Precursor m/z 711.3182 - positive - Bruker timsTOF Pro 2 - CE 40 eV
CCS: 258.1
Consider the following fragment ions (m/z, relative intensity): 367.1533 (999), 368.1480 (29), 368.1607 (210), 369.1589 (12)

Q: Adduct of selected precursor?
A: [2M+Na]+
Q: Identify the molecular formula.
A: C18H21FN4O2
Q: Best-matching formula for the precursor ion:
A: C36H42F2N8NaO4+
Q: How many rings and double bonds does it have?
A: 10
